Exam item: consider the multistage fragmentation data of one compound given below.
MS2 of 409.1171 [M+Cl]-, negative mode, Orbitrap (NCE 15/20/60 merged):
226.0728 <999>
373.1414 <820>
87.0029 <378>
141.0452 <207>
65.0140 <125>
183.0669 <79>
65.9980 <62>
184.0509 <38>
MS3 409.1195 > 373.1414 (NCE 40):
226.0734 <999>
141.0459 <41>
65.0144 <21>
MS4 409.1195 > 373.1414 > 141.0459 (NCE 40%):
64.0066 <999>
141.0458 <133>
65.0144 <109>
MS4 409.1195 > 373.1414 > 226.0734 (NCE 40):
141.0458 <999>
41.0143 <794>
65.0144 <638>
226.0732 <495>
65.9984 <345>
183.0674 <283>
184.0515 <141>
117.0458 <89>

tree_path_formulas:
C20H18ClN6O2- -(ClH)-> C20H17N6O2- -(C9H9NO)-> C11H8N5O-
Chemical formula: C20H18N6O2
SMILES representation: NC(=O)CC(Nc1nc2c(cnn2-c2ccccc2)c(=O)[nH]1)c1ccccc1
